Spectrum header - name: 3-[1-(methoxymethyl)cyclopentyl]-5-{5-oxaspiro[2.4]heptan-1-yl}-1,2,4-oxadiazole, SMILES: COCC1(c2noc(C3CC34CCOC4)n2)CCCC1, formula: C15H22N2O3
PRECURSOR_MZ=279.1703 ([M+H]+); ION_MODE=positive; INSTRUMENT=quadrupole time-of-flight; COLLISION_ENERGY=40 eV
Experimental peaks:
(77.039 13) [C6H5+]; (79.055 33) [C6H7+]; (81.071 59) [C6H9+]; (83.050 3) [C5H7O+]; (94.066 3); (95.050 6) [C6H7O+]; (95.061 13) [C5H7N2+]; (96.082 4); (97.066 3) [C6H9O+]; (106.066 20); (123.092 100) [C7H11N2+]; (127.087 3) [C6H11N2O+]; (155.119 13) [C8H15N2O+]; (177.104 6) [C10H13N2O+]
CCS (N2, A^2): 165.4
